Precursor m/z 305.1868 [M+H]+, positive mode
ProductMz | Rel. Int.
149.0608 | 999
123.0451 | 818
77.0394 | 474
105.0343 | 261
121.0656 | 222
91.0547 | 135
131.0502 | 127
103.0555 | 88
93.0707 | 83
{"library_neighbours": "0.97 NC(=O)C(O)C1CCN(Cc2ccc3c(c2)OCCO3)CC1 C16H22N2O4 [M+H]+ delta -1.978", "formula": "C17H24N2O3", "fragments": "149.0608 C9H9O2+; 123.0451 C7H7O2+; 77.0394 C6H5+", "diagnostic_ions": "91.0547 = benzyl/tropylium, 77.0394 = phenyl", "rdbe": "7", "smiles": "c1cc2c(cc1CNCC1CN(C3CC3)CCO1)OCCO2", "instrument": "Bruker timsTOF Pro 2", "collision_energy": "60 eV", "ccs": "175.0"}
